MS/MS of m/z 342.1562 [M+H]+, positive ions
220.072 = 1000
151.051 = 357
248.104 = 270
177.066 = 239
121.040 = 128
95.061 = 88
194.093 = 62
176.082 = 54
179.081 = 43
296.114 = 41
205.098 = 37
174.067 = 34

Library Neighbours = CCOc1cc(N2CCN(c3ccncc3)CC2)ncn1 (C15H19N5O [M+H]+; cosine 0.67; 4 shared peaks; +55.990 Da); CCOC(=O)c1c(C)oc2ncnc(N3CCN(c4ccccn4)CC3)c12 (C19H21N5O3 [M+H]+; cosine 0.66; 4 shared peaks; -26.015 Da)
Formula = C17H19N5O3
Smiles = CCOC(=O)c1ccc(N2CC(NC(=O)Nc3cccnc3)C2)nc1
Instrument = Bruker timsTOF Pro 2
Collision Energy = 40 eV
Ccs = 182.7
